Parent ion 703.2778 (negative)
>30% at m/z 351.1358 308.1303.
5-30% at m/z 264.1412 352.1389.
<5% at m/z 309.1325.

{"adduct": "[2M-H]-", "neutral_mass": "352.1423", "formula": "C20H20N2O4", "smiles": "NC(=O)C1(c2ccccc2)CCN(C(=O)c2ccc(C(=O)O)cc2)CC1", "instrument": "Bruker timsTOF Pro 2", "collision_energy": "stepped 20/40/60 eV", "ccs": "231.1"}
